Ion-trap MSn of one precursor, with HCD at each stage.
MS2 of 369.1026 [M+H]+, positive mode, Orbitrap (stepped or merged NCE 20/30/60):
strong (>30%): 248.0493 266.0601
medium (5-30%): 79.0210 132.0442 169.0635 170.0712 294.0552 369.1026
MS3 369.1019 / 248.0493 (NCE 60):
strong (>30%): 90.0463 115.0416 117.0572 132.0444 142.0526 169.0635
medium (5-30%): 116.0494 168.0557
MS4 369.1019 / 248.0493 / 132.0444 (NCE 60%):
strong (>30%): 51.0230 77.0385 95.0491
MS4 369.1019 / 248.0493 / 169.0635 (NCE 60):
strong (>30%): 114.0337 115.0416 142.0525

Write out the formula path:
C18H17N4O3S+, minus C7H7NO gives C11H10N3O2S+, minus CH3O2S gives C10H7N3+
Suggest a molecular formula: C18H16N4O3S. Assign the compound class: Benzenoids > Benzene and substituted derivatives > Anilides. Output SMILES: CS(=O)(=O)c1ccc(-c2cnc(N)c(C(=O)Nc3ccccc3)n2)cc1.
